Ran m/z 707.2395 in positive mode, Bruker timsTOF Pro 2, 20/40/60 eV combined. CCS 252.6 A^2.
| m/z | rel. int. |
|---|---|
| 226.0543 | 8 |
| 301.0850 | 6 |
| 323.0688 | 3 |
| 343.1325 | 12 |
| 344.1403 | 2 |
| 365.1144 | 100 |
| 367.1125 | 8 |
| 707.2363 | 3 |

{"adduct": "[2M+Na]+", "formula": "C15H22N2O5S", "precursor_ion": "C30H44N4NaO10S2+", "smiles": "C(C)(C)OC(=O)CNC(=O)c1cccc(S(=O)(=O)NC(C)C)c1", "name": "propan-2-yl 2-({3-[(propan-2-yl)sulfamoyl]phenyl}formamido)acetate"}
